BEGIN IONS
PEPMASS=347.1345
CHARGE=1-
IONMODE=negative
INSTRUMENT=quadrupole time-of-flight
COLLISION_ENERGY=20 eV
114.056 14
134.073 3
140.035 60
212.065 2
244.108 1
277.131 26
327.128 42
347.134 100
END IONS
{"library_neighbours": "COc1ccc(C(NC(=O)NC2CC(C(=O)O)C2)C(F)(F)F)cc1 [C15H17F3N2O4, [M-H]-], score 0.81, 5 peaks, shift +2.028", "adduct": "[M-H]-", "formula": "C14H19F3N4O3", "neutral_losses": "FH (hydrogen fluoride) to 327.128", "smiles": "Cc1nn(C)c(C)c1C(NC(=O)NC1CC(C(=O)O)C1)C(F)(F)F"}
